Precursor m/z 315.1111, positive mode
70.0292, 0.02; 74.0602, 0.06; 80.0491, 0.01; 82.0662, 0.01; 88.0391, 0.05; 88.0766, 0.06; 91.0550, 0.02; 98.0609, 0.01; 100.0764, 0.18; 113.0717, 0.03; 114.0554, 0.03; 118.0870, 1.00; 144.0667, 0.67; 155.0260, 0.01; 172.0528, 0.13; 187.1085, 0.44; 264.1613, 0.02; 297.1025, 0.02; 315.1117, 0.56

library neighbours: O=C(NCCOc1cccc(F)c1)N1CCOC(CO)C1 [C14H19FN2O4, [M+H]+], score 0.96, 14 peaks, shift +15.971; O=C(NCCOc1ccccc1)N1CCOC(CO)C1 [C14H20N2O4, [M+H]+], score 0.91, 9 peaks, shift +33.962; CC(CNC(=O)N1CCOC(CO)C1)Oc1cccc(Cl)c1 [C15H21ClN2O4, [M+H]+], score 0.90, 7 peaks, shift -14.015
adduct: [M+H]+
neutral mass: 314.1033
candidate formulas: C14H19ClN2O4 (+1.6 ppm), C16H10N8 (+3.1 ppm), C14H19ClF4O (-7.1 ppm), C15H17F3N2S (-8.4 ppm), C11H18F3N2O3P (+9.9 ppm); 54 CHNOPSFCl formulas within 10 ppm
formula: C14H19ClN2O4
fragments: 187.1085 C8H15N2O3+, 172.0528 C8H11ClNO+, 144.0667 C6H10NO3+, 118.0870 C5H12NO2+, 100.0764 C5H10NO+
diagnostic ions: 100.0764 = methylene-morpholinium
smiles: O=C(NCCOc1cccc(Cl)c1)N1CCOC(CO)C1
instrument: Bruker timsTOF Pro 2
collision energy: stepped 20/40/60 eV
ccs: 172.0
